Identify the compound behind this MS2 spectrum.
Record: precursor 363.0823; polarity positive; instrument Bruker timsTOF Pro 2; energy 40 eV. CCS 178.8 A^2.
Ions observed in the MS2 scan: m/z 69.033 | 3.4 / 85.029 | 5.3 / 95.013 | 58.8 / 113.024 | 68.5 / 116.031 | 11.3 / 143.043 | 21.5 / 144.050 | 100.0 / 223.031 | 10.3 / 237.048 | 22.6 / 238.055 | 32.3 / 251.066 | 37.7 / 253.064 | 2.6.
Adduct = [M+H]+
Formula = C14H16F2N2O5S
Smiles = CCCS(=O)(=O)Nc1cc(NC(=O)C2(C(=O)O)CC2)c(F)cc1F
Name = 1-{[2,4-difluoro-5-(propane-1-sulfonamido)phenyl]carbamoyl}cyclopropane-1-carboxylic acid
